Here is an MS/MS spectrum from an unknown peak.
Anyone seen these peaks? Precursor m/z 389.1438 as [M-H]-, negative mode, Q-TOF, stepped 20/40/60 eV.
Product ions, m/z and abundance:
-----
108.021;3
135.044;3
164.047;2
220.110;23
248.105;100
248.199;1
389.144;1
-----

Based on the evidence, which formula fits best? C19H20F2N4O3. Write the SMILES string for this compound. O=C(Nc1cnn(CC2CCCO2)c1)C1CC(=O)N(c2ccc(F)cc2F)C1.
